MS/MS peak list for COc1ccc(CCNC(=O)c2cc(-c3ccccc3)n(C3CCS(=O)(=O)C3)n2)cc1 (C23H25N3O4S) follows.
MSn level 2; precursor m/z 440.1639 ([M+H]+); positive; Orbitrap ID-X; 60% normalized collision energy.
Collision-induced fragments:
79.0541=14% 95.0490=3% 103.0540=11% 105.0697=55% 115.0541=2% 116.0493=4% 120.0568=9% 135.0803=100% 171.0553=33% 189.0658=37% 307.0748=11%
